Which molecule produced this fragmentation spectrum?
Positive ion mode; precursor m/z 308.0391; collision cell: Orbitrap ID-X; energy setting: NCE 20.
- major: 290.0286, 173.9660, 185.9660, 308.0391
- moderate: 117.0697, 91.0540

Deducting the [M+H]+ adduct from the precursor gives 308.0391 - 1.0073 = 307.0318 Da.
Allowing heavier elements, C13H14BrN3O fits at -0.7 ppm (RDBE 8).
Assign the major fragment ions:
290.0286 C13H13BrN3+, loss of water (H2O)
185.9660 C5H5BrN3+, loss of C8H10O
173.9660 C4H5BrN3+, loss of C9H10O
117.0697 C9H9+, loss of C4H6BrN3O
91.0540 C7H7+, loss of C6H8BrN3O; benzyl/tropylium
Possible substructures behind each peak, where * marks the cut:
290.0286 *C(CNc1ncc(Br)cn1)Cc1ccccc1
185.9660 *CNc1ncc(Br)cn1
173.9660 *Nc1ncc(Br)cn1
117.0697 *CC(*)Cc1ccccc1
The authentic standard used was 1-[(5-Bromopyrimidin-2-yl)amino]-3-phenylpropan-2-ol, C13H14BrN3O, SMILES OC(CNc1ncc(Br)cn1)Cc1ccccc1.
